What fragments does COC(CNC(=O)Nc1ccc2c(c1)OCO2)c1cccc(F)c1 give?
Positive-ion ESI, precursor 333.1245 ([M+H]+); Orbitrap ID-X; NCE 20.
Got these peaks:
small (≤ 5 %):
333.1217
medium (5–30 %):
170.0975
large (> 30 %):
138.0711	301.0987
